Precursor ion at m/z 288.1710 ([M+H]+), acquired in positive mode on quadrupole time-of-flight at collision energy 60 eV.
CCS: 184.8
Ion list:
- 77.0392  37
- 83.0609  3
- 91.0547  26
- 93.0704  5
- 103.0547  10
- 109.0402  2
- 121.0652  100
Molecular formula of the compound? C16H21N3O2. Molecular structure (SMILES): CCCOc1ccc(CNC(=O)c2ccnn2C)c(C)c1.
